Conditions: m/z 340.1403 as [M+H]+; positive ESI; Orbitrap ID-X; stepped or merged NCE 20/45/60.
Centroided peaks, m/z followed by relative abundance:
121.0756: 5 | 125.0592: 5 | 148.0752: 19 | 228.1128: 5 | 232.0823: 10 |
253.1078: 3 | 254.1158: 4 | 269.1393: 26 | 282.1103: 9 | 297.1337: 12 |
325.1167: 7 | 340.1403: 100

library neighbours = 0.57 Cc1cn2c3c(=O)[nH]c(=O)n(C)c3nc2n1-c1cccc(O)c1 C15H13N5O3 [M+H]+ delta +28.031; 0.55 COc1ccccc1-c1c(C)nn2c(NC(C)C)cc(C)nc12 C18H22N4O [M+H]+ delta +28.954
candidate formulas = C17H17N5O3 (-0.3 ppm), C10H23ClN7O2P (-2.7 ppm), C12H20F3N5OS (-3.1 ppm), C14H18FN5O4 (-3.7 ppm); 23 CHNOPSFCl formulas within 5 ppm
formula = C17H17N5O3
precursor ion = C17H18N5O3+
smiles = COc1cccc(-n2c(C)c(C)n3c4c(=O)[nH]c(=O)n(C)c4nc23)c1
